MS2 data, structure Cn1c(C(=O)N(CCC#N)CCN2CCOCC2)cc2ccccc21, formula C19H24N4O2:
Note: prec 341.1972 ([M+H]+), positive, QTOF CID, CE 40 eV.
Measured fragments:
89.039 : 51,
130.066 : 68 <C9H8N+>,
144.081 : 32,
158.061 : 770 <C10H8NO+>,
183.092 : 23 <C12H11N2+>,
199.087 : 45 <C12H11N2O+>,
200.094 : 33 <C12H12N2O+>,
201.102 : 63 <C12H13N2O+>,
213.102 : 55 <C13H13N2O+>,
254.129 : 1000 <C15H16N3O+>
CCS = 181.2
